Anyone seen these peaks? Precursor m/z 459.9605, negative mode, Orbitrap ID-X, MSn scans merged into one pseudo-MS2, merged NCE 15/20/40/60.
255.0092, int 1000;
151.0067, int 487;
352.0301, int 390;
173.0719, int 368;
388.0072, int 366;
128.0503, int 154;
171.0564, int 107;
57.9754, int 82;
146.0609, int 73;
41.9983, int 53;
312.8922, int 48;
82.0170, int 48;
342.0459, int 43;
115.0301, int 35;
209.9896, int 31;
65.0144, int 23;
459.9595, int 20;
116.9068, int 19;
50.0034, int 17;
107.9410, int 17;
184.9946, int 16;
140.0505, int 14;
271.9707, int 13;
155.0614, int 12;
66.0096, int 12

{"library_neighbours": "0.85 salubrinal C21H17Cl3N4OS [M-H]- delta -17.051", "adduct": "[M-H]-", "neutral_mass": "460.9690", "formula": "C18H15Cl4N3OS", "class": "Cinnamic acid amides", "smiles": "O=C(C=Cc1ccccc1)NC(NC(=S)Nc1ccc(Cl)cc1)C(Cl)(Cl)Cl"}
